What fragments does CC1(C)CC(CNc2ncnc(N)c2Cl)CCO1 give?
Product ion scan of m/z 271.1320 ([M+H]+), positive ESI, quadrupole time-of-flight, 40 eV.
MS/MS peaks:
|| m/e || abundance ||
|| 109.103 || 2 ||
|| 118.017 || 15 ||
|| 145.028 || 100 ||
|| 157.029 || 12 ||
|| 271.134 || 7 ||
